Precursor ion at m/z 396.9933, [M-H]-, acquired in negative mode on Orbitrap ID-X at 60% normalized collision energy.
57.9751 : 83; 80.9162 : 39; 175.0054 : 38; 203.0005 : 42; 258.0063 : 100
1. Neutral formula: C15H12Cl2N4O3S
2. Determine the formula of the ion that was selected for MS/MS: C15H11Cl2N4O3S-
3. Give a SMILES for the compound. COCc1nnc(NC(=O)c2c(-c3c(Cl)cccc3Cl)noc2C)s1
